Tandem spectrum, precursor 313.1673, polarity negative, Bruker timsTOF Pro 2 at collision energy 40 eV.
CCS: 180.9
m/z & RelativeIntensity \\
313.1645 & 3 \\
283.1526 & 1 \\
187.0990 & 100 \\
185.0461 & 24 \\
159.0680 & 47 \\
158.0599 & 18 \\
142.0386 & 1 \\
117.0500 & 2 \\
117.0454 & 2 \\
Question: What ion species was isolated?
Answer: [M-H]-
Question: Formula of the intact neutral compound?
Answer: C17H22N4O2
Question: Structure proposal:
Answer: CCn1cnnc1-c1cccc(NC(=O)CCC2CCCO2)c1
